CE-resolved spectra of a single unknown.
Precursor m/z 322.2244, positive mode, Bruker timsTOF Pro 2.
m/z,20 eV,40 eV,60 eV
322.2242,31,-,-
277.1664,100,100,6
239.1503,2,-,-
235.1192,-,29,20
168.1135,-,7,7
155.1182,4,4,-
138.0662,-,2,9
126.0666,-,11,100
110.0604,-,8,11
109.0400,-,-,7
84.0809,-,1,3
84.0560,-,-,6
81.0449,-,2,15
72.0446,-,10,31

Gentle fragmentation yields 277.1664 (C14H21N4O2+) as the main ion, while stronger fragmentation makes 126.0666 (C5H8N3O+) the main ion.
Selected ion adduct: [M+H]+
Product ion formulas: 277.1664 C14H21N4O2+, 235.1192 C11H15N4O2+, 126.0666 C5H8N3O+, 110.0604 C6H8NO+, 81.0449 C4H5N2+, 72.0446 C3H6NO+
State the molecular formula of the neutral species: C16H27N5O2
Structure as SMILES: CC(C)N(C)c1cnn(C2CCCN(C(=O)N(C)C)C2)c(=O)c1
